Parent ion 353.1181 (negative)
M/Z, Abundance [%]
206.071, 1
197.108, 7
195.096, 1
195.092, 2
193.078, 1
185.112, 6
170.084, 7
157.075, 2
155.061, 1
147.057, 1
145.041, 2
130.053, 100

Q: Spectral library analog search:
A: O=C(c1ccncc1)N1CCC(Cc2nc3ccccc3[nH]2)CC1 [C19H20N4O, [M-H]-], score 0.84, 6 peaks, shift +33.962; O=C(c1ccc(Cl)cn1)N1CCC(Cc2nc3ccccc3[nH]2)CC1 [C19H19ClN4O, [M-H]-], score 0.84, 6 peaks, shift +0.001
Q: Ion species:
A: [M-H]-
Q: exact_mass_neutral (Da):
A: 354.1247
Q: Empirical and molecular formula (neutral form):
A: C19H19ClN4O
Q: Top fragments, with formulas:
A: 197.108 C13H13N2-, 170.084 C11H10N2-, 130.053 C8H6N2-
Q: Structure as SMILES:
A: O=C(c1ccncc1Cl)N1CCC(Cc2nc3ccccc3[nH]2)CC1
Q: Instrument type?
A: Bruker timsTOF Pro 2
Q: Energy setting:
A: 60 eV
Q: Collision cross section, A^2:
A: 186.6
